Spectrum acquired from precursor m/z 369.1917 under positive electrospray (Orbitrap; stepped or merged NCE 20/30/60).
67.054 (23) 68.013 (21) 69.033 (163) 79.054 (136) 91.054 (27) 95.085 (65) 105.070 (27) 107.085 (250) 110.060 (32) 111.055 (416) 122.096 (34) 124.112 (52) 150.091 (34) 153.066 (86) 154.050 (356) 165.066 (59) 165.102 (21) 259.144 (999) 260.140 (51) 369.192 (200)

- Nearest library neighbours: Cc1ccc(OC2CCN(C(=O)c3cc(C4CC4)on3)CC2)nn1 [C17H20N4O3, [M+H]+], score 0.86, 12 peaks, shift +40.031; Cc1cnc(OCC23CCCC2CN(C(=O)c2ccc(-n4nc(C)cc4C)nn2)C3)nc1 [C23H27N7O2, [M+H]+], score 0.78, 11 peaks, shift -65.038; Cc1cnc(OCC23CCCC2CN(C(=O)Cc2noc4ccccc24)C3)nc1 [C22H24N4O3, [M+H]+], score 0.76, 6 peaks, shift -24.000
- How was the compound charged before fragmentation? [M+H]+
- Determine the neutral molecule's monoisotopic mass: 368.1848
- Possible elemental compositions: C20H24N4O3 (-1.1 ppm), C19H32Cl2F2 (-1.3 ppm), C14H30Cl2N6O (-3.8 ppm), C13H29FN6OS2 (+4.3 ppm); 30 CHNOPSFCl formulas within 5 ppm
- What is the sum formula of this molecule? C20H24N4O3
- Label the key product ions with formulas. 259.144 C15H19N2O2+, 165.066 C8H9N2O2+, 153.066 C7H9N2O2+, 124.112 C8H14N+, 111.055 C5H7N2O+, 107.085 C8H11+, 95.085 C7H11+, 79.054 C6H7+
- Identify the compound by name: 2-{[2-(5-cyclopropyl-1,2-oxazole-3-carbonyl)-octahydrocyclopenta[c]pyrrol-3a-yl]methoxy}-5-methylpyrimidine
- Can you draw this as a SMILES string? Cc1cnc(OCC23CCCC2CN(C(=O)c2cc(C4CC4)on2)C3)nc1
